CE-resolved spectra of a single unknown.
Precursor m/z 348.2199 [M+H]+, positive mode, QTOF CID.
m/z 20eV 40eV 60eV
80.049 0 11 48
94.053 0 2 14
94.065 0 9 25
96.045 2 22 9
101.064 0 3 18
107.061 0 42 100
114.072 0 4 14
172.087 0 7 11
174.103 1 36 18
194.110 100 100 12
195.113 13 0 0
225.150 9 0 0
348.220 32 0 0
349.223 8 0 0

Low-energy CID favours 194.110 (C10H13FN3+), whereas high-energy CID favours 107.061 (C6H7N2+).
Question: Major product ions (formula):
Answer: 194.110 C10H13FN3+, 174.103 C10H12N3+, 172.087 C10H10N3+, 114.072 C6H9FN+, 107.061 C6H7N2+, 101.064 C5H8FN+, 96.045 C5H6NO+, 94.065 C6H8N+
Question: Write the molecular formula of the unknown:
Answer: C18H26FN5O
Question: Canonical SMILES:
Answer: CCc1noc(C)c1CN(C)CC1CC(F)CN1Cc1ncccn1
